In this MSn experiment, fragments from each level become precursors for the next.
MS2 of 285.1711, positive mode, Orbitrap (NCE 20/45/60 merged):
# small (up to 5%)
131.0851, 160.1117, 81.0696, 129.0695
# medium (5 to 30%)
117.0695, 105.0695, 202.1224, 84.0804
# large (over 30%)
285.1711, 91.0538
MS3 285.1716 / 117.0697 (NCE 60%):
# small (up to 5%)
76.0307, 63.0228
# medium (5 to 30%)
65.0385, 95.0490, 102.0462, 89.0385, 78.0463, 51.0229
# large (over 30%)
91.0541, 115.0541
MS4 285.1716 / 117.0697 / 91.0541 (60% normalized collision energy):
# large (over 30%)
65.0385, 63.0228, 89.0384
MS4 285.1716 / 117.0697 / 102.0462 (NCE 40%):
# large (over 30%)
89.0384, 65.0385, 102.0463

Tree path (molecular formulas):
C16H21N4O+, minus C7H12N4O gives C9H9+, minus C2H2 gives C7H7+
C16H21N4O+, minus C7H12N4O gives C9H9+, minus CH3 gives C8H6+
ADDUCT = [M+H]+
FORMULA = C16H20N4O
SMILES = Cn1nncc1C(=O)N1CCCC(C)(c2ccccc2)C1
